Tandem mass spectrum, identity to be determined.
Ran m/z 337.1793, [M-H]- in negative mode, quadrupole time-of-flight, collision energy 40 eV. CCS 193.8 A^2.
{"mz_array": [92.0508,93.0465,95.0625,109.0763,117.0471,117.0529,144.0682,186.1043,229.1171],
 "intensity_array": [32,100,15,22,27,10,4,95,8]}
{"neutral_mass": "338.1855", "precursor_ion": "C18H21N6O-", "fragments": "109.0763 C6H9N2-, 95.0625 C5H7N2-, 93.0465 C5H5N2-, 92.0508 C6H6N-", "formula": "C18H22N6O", "rdbe": "11", "groups": "amide; pyridine; imidazole; pyrazole", "smiles": "Cc1nc(CNC(=O)c2cnn(-c3ccccn3)c2C(C)C)[nH]c1C", "name": "N-[(4,5-dimethyl-1H-imidazol-2-yl)methyl]-5-(propan-2-yl)-1-(pyridin-2-yl)-1H-pyrazole-4-carboxamide"}
